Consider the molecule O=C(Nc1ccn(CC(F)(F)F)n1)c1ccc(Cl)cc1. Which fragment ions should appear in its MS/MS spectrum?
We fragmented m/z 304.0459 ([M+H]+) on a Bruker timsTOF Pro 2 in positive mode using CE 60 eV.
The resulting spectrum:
111.000 100
138.995 25
75.024 17
74.016 5
139.007 5
122.036 2
84.985 2
